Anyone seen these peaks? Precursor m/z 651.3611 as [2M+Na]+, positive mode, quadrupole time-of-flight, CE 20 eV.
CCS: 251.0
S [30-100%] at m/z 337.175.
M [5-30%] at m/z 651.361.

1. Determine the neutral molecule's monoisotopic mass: 314.1855
2. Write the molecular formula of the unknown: C16H22N6O
3. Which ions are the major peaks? 337.175 C16H22N6NaO+
